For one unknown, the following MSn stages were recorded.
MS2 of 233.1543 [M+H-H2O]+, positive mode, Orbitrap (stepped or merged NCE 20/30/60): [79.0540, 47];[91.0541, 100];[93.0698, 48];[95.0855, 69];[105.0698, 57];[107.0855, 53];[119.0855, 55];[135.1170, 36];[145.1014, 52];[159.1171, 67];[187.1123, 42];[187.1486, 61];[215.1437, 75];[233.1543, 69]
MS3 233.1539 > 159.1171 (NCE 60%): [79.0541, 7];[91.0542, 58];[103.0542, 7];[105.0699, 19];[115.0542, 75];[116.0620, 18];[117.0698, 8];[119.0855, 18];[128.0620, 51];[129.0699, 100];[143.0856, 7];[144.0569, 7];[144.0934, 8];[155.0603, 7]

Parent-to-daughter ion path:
C15H21O2+ -(C3H6O2)-> C12H15+
Empirical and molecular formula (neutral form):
C15H22O3
Identify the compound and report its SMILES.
C(C)(O)(C=C)CCC=C(C)C1CC=C(C)C(=O)O1
